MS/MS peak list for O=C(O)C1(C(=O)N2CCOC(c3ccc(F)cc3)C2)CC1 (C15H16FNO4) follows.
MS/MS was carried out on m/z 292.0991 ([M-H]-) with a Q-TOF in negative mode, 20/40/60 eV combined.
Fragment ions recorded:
large [> 30 %] | 85.0302 [C4H5O2-] 137.0412 [C8H6FO-]
medium [5–30 %] | 119.0307 [C8H4F-] 135.0249 [C8H4FO-]
small [≤ 5 %] | 109.0466 [C7H6F-] 292.0983 [C15H15FNO4-]
